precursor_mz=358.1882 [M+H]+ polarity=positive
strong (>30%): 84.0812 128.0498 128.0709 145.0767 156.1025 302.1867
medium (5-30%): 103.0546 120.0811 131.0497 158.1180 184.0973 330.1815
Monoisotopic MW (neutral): 357.1801. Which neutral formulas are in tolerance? C10H25ClFN9O2 (+1.5 ppm), C18H23N5O3 (+2.3 ppm), C14H28FNO8 (+2.9 ppm); 44 CHNOPSFCl formulas within 10 ppm. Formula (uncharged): C18H23N5O3. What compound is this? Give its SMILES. CCOC(=O)C1CCCN(C(=O)C(Cc2ccccc2)n2cnnn2)C1. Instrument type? Bruker timsTOF Pro 2. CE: stepped 20/40/60 eV. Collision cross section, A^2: 184.1.
